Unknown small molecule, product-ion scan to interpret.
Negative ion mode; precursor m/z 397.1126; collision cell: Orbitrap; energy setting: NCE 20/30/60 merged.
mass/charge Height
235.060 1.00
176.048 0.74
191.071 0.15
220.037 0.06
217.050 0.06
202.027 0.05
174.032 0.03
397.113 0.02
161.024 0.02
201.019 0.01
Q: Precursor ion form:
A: [M-H]-
Q: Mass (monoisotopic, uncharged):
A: 398.1213
Q: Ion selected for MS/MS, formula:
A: C18H21O10-
Q: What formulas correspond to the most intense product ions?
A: 235.060 C12H11O5-, 220.037 C11H8O5-, 217.050 C12H9O4-, 202.027 C11H6O4-, 191.071 C11H11O3-, 176.048 C10H8O3-
Q: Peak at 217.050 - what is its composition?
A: C12H9O4-
Q: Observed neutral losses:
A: C6H10O5 (an anhydrohexose) to 235.060; C6H12O6 (a hexose) to 217.050
Q: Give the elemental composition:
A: C18H22O10
Q: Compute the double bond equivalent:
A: 8
Q: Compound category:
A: Carbohydrates and carbohydrate conjugates
Q: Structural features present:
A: carboxylic acid; alcohol; methoxy; glycoside; benzene ring; furan
Q: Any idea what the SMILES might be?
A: COc1c(OC2OC(CO)C(O)C(O)C2O)c(CCC(=O)O)cc2ccoc12
Q: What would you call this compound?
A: Cnidioside B
